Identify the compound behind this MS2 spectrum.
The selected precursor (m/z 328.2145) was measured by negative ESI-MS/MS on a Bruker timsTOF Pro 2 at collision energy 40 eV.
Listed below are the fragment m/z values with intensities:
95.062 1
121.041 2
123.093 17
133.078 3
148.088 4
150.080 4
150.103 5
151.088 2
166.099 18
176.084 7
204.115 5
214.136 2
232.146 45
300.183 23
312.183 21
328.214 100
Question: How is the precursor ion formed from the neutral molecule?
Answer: [M-H]-
Question: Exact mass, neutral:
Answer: 329.2216
Question: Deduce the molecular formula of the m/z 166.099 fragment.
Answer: C8H12N3O-
Question: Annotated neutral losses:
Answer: C2H4 (ethylene) to 300.183
Question: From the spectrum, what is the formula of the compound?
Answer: C18H27N5O
Question: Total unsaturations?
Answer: 8
Question: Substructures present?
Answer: amide; piperidine; imidazole; pyrazole
Question: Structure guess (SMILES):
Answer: CCn1ccnc1C1CCCCN1C(=O)c1cc(C(C)(C)C)n[nH]1
